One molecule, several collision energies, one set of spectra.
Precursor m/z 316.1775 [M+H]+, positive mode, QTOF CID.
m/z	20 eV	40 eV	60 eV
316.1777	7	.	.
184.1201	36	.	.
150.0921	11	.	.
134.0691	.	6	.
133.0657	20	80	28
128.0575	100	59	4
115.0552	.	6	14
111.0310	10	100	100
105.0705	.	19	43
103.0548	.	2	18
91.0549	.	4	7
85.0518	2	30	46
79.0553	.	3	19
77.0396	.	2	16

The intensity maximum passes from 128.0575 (C3H6N5O+) at low energy to 111.0310 (C3H3N4O+) at high energy.
fragments: 184.1201 C7H14N5O+; 150.0921 C9H12NO+; 133.0657 C9H9O+; 128.0575 C3H6N5O+; 115.0552 C9H7+; 111.0310 C3H3N4O+; 105.0705 C8H9+; 103.0548 C8H7+
formula: C16H21N5O2
smiles: CC(C)(C)n1cnc(NC(=O)NC2c3ccccc3CC2O)n1
name: 3-(1-tert-butyl-1H-1,2,4-triazol-3-yl)-1-[(1S,2R)-2-hydroxy-2,3-dihydro-1H-inden-1-yl]urea
